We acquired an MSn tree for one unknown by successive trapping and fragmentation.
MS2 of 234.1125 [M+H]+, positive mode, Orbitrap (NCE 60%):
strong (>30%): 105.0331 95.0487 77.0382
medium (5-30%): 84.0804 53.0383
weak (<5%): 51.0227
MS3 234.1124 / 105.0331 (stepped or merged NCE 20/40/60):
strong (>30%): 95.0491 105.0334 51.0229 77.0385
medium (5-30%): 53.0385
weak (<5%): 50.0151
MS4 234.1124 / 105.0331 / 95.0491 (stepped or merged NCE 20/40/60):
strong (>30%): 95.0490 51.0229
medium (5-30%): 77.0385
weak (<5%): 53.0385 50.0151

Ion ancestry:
C13H16NO3+, minus C6H11NO2 gives C7H5O+
FORMULA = C13H15NO3
SMILES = CC1(C(=O)O)CCCN1C(=O)c1ccccc1
